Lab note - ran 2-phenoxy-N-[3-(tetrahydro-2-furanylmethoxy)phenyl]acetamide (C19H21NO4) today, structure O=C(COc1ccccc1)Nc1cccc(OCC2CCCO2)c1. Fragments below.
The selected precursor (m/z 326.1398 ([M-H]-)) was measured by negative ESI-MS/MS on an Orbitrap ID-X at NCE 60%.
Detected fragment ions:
(93.034,100%)(C6H5O-) (108.021,8%) (182.060,12%) (183.068,15%) (193.086,3%) (268.133,3%)(C17H18NO2-)
